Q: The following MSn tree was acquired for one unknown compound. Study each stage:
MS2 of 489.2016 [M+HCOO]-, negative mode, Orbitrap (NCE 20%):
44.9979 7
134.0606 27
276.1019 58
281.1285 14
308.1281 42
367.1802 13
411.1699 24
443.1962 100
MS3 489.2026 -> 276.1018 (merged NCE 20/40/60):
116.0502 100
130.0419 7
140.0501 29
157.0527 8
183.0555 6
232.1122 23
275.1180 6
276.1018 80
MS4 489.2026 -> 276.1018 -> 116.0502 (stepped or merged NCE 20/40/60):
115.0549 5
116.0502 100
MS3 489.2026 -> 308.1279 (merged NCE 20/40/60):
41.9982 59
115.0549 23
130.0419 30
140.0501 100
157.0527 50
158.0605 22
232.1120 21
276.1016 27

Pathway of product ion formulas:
C28H29N2O6- -(C10H15NO4)-> C18H14NO2- -(C10H8O2)-> C8H6N-
C28H29N2O6- -(C9H11NO3)-> C19H18NO3-
Q: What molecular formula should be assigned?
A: C27H28N2O4
Q: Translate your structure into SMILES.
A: COC(=O)C(Cc1ccccc1)NC(=O)C(Cc1ccccc1)NC(=O)c1ccc(C)cc1
